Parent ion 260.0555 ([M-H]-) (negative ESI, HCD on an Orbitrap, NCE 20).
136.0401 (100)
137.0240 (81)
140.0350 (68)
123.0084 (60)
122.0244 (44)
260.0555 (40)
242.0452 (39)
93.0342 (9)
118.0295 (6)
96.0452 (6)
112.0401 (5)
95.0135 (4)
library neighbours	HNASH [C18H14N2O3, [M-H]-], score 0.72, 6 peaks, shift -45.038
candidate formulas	C8H11F4NO4 (+1.4 ppm), C13H11NO5 (-3.6 ppm), C6H16FN3O3S2 (+4.1 ppm), C7H16ClNO7 (+4.8 ppm); 10 CHNOPSFCl formulas within 5 ppm
formula	C13H11NO5
smiles	O=C(NC1=CC(=O)C2OC2C1O)c1ccccc1O
name	(+)-DHMEQ
